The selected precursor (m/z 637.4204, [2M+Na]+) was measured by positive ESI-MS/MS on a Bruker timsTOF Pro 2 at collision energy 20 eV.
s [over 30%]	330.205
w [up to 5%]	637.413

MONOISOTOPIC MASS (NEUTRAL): 307.2147. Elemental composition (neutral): C18H29NO3. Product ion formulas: 330.205 C18H29NNaO3+.
